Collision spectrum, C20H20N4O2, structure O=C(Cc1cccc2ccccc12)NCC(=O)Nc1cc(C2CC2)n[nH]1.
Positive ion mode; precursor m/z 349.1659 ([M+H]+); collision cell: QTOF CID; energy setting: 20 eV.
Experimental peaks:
Small (0-5%) | 198.092 [C13H12NO+] 226.087 [C14H12NO2+] 331.155 [C20H19N4O+]
Medium (5-30%) | 170.097 [C12H12N+] 181.109 [C8H13N4O+] 349.166 [C20H21N4O2+]
Large (30-100%) | 124.087 [C6H10N3+]
CCS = 188.4
